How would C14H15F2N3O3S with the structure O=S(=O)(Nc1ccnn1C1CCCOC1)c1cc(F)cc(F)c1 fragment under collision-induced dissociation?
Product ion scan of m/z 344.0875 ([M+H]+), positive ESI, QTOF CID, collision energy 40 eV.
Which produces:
65.0385 (8), 67.0546 (64), 82.0405 (13), 83.0479 (100), 85.0650 (83), 96.0560 (7), 124.0866 (5), 166.0467 (5), 167.0418 (18), 194.0527 (55), 242.0187 (13), 260.0309 (50)
CCS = 173.1
